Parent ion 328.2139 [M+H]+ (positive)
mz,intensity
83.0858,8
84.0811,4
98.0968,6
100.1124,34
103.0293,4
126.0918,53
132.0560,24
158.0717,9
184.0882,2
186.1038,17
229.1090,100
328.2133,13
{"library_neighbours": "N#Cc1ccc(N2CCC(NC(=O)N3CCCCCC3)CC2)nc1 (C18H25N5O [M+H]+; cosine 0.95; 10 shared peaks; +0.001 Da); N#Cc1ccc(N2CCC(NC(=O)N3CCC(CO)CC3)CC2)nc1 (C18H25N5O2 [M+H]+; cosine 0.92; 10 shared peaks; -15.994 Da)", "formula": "C18H25N5O", "smiles": "CC1CCCN(C(=O)NC2CCN(c3ccc(C#N)cn3)CC2)C1", "instrument": "Bruker timsTOF Pro 2", "collision_energy": "20/40/60 eV combined", "ccs": "185.8"}
